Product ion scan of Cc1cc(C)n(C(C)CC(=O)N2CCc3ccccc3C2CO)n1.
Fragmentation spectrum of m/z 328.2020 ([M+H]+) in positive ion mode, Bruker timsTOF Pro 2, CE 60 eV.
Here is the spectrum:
Ion m/z	RelativeIntensity (%)
69.0345	20
91.0549	37
97.0766	100
115.0551	22
117.0705	55
119.0863	46
123.0923	54
128.0627	52
129.0704	94
131.0737	24
146.0971	59
CCS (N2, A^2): 180.9
